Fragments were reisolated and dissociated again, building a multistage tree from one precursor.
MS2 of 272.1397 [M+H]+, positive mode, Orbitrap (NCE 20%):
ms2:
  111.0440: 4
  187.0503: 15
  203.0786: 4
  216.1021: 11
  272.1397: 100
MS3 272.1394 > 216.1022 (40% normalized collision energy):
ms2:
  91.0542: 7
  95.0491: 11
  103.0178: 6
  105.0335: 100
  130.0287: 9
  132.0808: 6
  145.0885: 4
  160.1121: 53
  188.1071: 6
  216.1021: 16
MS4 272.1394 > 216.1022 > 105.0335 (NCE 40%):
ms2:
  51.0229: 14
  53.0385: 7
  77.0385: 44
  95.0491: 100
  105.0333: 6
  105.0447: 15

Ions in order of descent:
C15H18N3O2+ -(C2H4N2)-> C13H14NO2+ -(C6H9NO)-> C7H5O+
- Which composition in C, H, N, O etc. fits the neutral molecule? C15H17N3O2
- Putative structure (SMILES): c1cc(-c2nc(C)no2)ccc1C(=O)N1CCCCC1
